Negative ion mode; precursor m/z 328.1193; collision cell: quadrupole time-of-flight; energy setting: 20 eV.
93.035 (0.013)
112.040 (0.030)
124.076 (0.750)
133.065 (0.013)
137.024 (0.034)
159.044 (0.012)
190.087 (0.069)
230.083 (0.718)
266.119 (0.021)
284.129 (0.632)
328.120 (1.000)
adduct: [M-H]-
neutral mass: 329.1263
formula: C18H19NO5
fragments: 284.129 C17H18NO3-, 190.087 C11H12NO2-, 137.024 C7H5O3-, 124.076 C7H10NO-
name: 5-{[2-(2,3-dihydro-1-benzofuran-5-yl)-N-methylacetamido]methyl}-2-methylfuran-3-carboxylic acid
smiles: Cc1oc(CN(C)C(=O)Cc2ccc3c(c2)CCO3)cc1C(=O)O
